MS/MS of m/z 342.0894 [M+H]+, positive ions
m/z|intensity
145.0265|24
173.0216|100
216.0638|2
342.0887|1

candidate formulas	C10H17F5NO4P (+1.7 ppm), C15H17F2N3S2 (-3.1 ppm), C15H14F3N3OS (+3.4 ppm), C17H12F5NO (-5.2 ppm), C14H13F6NO2 (-8.6 ppm); 92 CHNOPSFCl formulas within 10 ppm
formula	C15H14F3N3OS
precursor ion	C15H15F3N3OS+
smiles	O=C(c1cccc(C(F)(F)F)c1)N1CCN(c2nccs2)CC1
instrument	Bruker timsTOF Pro 2
collision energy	40 eV
